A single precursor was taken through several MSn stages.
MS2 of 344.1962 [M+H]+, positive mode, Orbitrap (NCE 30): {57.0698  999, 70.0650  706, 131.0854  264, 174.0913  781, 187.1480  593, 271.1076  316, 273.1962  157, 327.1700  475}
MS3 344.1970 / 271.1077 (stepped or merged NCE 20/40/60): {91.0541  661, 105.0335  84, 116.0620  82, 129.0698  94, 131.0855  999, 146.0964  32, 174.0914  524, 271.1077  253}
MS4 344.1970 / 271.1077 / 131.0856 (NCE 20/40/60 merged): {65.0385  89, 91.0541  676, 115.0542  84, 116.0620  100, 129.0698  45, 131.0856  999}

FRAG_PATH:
C19H26N3O3+, minus C4H11N gives C15H15N2O3+, minus C5H4N2O3 gives C10H11+
Formula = C19H25N3O3
Smiles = CC(C)(C)c1ccc(C2CCCN2C(=O)CC2NC(=O)NC2=O)cc1
